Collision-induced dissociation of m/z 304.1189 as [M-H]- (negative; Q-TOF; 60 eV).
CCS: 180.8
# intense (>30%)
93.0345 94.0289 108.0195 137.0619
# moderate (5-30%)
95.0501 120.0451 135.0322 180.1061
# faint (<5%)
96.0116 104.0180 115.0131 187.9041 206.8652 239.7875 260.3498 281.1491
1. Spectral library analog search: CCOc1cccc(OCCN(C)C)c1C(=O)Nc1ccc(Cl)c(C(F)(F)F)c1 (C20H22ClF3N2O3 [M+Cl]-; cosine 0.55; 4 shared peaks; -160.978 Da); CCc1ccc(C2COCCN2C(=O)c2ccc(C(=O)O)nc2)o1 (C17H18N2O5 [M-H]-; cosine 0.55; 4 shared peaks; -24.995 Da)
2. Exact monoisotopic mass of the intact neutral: 305.1263
3. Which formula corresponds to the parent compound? C16H19NO5
4. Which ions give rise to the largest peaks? 180.1061 C10H14NO2-; 137.0619 C8H9O2-; 135.0322 C7H5NO2-; 120.0451 C7H6NO-; 95.0501 C6H7O-; 94.0289 C5H4NO-; 93.0345 C6H5O-
5. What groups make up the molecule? carboxylic acid; amide; furan
6. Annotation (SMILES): O=C(O)C1c2ccoc2CCN1C(=O)C1OCC2CCCC21
